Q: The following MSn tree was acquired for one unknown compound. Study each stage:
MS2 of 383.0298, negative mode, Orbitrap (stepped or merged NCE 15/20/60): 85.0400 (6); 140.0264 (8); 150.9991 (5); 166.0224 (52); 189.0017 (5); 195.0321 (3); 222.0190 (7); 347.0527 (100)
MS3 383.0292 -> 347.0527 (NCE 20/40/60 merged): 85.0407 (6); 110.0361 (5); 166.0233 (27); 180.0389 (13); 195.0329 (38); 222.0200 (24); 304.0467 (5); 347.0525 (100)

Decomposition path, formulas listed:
C13H12Cl2F3N4O2- -(ClH)-> C13H11ClF3N4O2-
Q: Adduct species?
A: [M+Cl]-
Q: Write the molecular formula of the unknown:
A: C13H12ClF3N4O2
Q: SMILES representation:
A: Cc1ccc(NC(=O)Cn2nc(C(F)(F)F)n(C)c2=O)cc1Cl
